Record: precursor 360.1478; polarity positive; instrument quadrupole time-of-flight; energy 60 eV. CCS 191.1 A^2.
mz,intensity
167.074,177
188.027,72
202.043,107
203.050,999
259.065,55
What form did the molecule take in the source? [M+H]+. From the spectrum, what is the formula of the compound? C19H22ClN3O2. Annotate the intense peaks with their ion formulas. 202.043 C12H9ClN+, 188.027 C11H7ClN+, 167.074 C12H9N+. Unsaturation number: 10. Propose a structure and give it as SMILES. CNC(=O)C(C)(C)CNC(=O)c1cc(C2CC2)nc2ccc(Cl)cc12.
